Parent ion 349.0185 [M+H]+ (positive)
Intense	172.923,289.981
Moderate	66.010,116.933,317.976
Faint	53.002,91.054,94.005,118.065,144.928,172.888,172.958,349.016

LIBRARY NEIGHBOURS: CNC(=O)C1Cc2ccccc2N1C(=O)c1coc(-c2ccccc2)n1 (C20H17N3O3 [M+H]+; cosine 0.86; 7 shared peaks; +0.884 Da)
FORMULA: C15H13BrN2O3
GROUPS: amide; benzene ring; furan; aryl bromide
SMILES: C(=O)(NC)C1Cc2ccccc2N1C(=O)c1ccc(Br)o1
INSTRUMENT: Orbitrap ID-X, MSn scans merged into one pseudo-MS2
COLLISION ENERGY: merged NCE 15/20/40/60
